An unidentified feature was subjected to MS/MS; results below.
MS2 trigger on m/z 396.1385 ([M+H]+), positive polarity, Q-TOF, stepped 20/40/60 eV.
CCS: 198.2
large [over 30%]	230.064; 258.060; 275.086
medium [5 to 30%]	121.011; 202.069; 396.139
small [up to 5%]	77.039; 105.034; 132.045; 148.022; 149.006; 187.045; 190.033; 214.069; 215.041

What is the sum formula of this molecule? C21H21N3O3S
Report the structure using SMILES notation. CCC(C)(NC(=O)c1ccccc1)c1nc(-c2ccc(O)c(C(N)=O)c2)cs1
